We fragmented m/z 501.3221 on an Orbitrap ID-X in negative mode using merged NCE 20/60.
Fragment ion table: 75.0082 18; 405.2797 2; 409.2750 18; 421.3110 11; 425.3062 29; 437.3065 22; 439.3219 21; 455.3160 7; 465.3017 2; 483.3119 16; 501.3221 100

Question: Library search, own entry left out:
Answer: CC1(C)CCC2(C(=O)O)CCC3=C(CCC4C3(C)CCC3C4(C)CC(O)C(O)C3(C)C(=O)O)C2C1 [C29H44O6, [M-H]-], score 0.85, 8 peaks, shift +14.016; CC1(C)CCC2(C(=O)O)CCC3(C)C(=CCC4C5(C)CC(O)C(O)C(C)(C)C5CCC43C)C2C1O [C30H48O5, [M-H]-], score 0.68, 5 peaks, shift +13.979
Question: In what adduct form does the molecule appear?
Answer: [M-H]-
Question: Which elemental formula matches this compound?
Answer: C30H46O6
Question: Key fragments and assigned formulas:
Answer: 439.3219 C29H43O3-, 437.3065 C29H41O3-, 425.3062 C28H41O3-
Question: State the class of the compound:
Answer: Lipids and lipid-like molecules / Prenol lipids
Question: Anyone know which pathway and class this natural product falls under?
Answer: Terpenoids / Triterpenoids
Question: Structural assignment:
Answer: CC1(C)CCC2(C(=O)O)CCC3(C)C(=CCC4C5(C)CC(O)C(O)C(C)(C(=O)O)C5CCC43C)C2C1
Question: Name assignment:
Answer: Medicagenic acid
Question: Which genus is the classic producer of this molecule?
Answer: Medicago
